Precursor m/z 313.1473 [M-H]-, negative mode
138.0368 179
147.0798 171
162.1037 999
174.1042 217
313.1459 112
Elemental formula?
C17H19FN4O
Assign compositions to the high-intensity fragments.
174.1042 C10H12N3-, 162.1037 C9H12N3-, 138.0368 C7H5FNO-
Identify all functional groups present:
amide; benzene ring; piperidine; aryl fluoride
Output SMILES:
O=C(c1cccc(F)c1)N1CCC(c2n[nH]c(C3CC3)n2)CC1
Which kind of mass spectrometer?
Bruker timsTOF Pro 2
Which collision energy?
40 eV
Collision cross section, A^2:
182.4
